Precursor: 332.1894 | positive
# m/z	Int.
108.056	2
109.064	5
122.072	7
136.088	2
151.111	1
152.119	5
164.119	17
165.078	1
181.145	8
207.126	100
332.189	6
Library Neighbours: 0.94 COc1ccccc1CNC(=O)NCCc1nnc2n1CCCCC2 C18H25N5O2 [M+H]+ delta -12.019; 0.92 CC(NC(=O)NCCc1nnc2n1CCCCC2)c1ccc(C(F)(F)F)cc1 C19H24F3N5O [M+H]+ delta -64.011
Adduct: [M+H]+
Candidate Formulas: C9H24ClF2N9 (+3.0 ppm), C17H22FN5O (+3.9 ppm), C16H30ClN3S (-8.4 ppm); 23 CHNOPSFCl formulas within 10 ppm
Formula: C17H22FN5O
Smiles: O=C(NCCc1nnc2n1CCCCC2)NCc1ccccc1F
Instrument: Bruker timsTOF Pro 2
Collision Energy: 20/40/60 eV combined
